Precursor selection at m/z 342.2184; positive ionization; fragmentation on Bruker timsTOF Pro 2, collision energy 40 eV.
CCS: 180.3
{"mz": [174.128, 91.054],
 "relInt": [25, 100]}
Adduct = [M+H]+
Formula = C20H27N3O2
Precursor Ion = C20H28N3O2+
Fragments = 174.128 C12H16N+, 91.054 C7H7+
Rdbe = 9
Smiles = Cc1noc(C)c1CC(=O)N(C)C1CCN(Cc2ccccc2)CC1
